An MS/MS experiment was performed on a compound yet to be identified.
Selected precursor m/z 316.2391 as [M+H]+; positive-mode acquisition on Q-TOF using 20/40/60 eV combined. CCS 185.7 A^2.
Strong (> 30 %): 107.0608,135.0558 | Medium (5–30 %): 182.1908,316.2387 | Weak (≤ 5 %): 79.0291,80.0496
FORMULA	C19H29N3O
NAME	1-[2-(2-cyclohexylethyl)pyrrolidin-1-yl]-3-(pyrazin-2-yl)propan-1-one
SMILES	O=C(CCc1cnccn1)N1CCCC1CCC1CCCCC1
